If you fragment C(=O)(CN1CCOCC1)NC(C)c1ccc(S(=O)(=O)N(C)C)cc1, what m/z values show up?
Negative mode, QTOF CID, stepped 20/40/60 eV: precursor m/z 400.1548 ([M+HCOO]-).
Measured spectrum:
Abundant (>30%): [354.149 [C16H24N3O4S-]; 247.108]
Less abundant (5-30%): [324.138 [C15H22N3O3S-]; 295.075 [C13H15N2O4S-]]
Low abundance (<5%): [339.127; 184.043 [C8H10NO2S-]; 182.028 [C8H8NO2S-]; 139.995]
CCS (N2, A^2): 204.7
